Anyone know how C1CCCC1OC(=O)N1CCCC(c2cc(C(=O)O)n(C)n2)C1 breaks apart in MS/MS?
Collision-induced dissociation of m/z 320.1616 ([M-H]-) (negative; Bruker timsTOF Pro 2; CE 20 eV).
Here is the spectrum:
|m/e|Relative|
|-----|-----|
|135.0564|17|
|221.1296|7|
|276.1722|100|
|320.1628|29|
